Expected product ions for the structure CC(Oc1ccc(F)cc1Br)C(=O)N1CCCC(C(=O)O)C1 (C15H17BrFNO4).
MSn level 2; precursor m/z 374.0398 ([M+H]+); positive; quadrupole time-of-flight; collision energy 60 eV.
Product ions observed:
strong (>30%): 84.0813 [C5H10N+] 109.0455 [C7H6F+] 128.0713 [C6H10NO2+] 138.0482 [C8H7FO+] 140.1078 [C8H14NO+]
medium (5-30%): 82.0654 [C5H8N+] 100.0758 [C5H10NO+] 110.0529 [C7H7F+] 110.0603 [C6H8NO+] 110.0971 [C7H12N+] 112.0324 [C6H5FO+] 112.0761 [C6H10NO+] 124.0769 137.0400 [C8H6FO+] 156.1032 [C8H14NO2+] 172.9397 [C6H3BrF+]
Ion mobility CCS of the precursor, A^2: 170.2
